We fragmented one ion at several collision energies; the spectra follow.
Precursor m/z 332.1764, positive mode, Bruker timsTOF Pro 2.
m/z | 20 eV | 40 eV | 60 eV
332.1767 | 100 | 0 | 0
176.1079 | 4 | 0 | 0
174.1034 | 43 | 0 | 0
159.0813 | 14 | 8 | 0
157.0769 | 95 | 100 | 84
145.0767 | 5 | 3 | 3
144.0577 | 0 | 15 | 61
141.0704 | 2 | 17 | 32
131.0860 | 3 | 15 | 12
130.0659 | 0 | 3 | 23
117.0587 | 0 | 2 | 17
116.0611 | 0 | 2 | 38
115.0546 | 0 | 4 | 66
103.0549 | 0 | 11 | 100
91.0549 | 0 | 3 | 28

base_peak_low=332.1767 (C21H22N3O+); base_peak_high=103.0549 (C8H7+)
adduct	[M+H]+
fragments	174.1034 C10H12N3+; 159.0813 C11H11O+; 157.0769 C10H9N2+; 144.0577 C8H6N3+; 141.0704 C11H9+; 131.0860 C10H11+; 130.0659 C9H8N+; 116.0611 C9H8+
formula	C21H21N3O
smiles	c1(-c2cnc(CNC(=O)C3CC3c3ccccc3C)[nH]2)ccccc1
